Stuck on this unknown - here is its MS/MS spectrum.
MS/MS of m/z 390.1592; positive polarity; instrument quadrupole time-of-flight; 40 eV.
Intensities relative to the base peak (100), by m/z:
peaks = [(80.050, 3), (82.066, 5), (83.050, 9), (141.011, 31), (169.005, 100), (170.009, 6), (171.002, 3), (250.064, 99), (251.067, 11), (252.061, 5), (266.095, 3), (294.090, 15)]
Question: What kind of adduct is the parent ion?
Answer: [M+H]+
Question: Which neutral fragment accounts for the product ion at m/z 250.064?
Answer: C7H12N2O
Question: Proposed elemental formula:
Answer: C20H24ClN3O3
Question: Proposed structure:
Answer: O=C(O)c1ccc(CN2CCC(Cc3nc(C4CCC4)no3)CC2)cc1Cl
